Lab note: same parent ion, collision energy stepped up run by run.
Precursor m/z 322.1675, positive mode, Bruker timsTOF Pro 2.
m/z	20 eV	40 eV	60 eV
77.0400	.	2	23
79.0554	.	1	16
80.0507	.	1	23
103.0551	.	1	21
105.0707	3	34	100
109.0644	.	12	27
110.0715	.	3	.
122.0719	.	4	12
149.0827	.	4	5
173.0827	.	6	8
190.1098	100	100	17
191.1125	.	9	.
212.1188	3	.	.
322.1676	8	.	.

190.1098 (C9H12N5+) rules the low-energy spectrum, and 105.0707 (C8H9+) rules the high-energy one.
1. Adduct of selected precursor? [M+H]+
2. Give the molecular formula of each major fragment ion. 190.1098 C9H12N5+, 122.0719 C6H8N3+, 105.0707 C8H9+, 103.0551 C8H7+, 79.0554 C6H7+, 77.0400 C6H5+
3. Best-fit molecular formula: C18H19N5O
4. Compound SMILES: Cc1cccc(CC(=O)Nc2cc(C)nn2-c2ccc(C)nn2)c1
5. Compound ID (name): N-[3-methyl-1-(6-methylpyridazin-3-yl)-1H-pyrazol-5-yl]-2-(3-methylphenyl)acetamide
